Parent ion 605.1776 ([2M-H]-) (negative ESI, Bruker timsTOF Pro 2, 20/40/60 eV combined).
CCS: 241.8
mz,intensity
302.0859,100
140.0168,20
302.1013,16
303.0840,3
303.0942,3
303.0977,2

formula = C16H17NO3S
smiles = Cc1ccc(C(=O)NCC(Cc2ccccc2)C(=O)O)s1
